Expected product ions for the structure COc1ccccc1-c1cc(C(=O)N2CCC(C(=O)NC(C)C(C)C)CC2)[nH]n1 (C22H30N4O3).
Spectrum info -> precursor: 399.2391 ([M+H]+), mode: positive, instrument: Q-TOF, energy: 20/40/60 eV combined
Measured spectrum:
strong (>30%): 201.0675 399.2409
medium (5-30%): 130.0424 115.0553 186.0437 111.0928 312.1358 199.1816
weak (<5%): 284.1402 219.0775 102.0472 112.0768
CCS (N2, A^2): 205.4
